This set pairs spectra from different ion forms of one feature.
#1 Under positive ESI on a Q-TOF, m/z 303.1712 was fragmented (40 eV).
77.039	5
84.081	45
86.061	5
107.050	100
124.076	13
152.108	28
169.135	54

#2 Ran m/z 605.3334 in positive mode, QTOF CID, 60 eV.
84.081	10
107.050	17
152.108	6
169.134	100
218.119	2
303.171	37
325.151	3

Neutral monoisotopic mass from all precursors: 302.1639 from 303.1712 as [M+H]+; 302.1631 from 605.3334 as [2M+H]+.
FORMULA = C17H22N2O3
FRAGMENTS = from the [2M+H]+ precursor, 303.171 C17H23N2O3+; 169.134 C9H17N2O+; 152.108 C9H14NO+; 107.050 C7H7O+; 84.081 C5H10N+
SMILES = O=C(Cc1ccc(O)cc1)N1CCC(N2CCCC2=O)CC1
